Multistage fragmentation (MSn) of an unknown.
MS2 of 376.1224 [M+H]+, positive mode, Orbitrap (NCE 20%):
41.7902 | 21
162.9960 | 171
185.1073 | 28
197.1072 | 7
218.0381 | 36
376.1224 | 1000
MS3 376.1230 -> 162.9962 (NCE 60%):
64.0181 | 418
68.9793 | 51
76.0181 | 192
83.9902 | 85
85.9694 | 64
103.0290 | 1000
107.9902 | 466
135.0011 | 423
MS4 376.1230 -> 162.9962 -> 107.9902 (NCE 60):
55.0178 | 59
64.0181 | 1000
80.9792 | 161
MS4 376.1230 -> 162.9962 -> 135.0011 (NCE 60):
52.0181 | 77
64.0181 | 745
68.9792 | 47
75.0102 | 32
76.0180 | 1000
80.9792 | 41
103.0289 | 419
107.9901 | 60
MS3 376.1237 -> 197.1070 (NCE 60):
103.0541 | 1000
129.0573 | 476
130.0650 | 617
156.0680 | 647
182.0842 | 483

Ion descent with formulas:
C20H18N5OS+ -(C13H15N3)-> C7H3N2OS+ -(C2HNO)-> C5H2NS+
C20H18N5OS+ -(C13H15N3)-> C7H3N2OS+ -(CO)-> C6H3N2S+
C20H18N5OS+ -(C7H5N3OS)-> C13H13N2+
FORMULA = C20H17N5OS
SMILES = O=C(c1ccc2nsnc2c1)N1CC(n2c(C3CC3)nc3ccccc32)C1
